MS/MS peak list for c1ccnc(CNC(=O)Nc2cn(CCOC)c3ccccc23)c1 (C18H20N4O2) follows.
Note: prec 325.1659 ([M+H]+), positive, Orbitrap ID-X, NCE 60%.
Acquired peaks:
high (above 30% of base peak): m/z 109.0758, 110.0598, 143.0602, 185.0709
mid (5-30%): m/z 116.0493, 130.0650, 135.0551, 157.0759
low (below 5%): m/z 59.0490, 92.0492, 115.0540, 159.0915
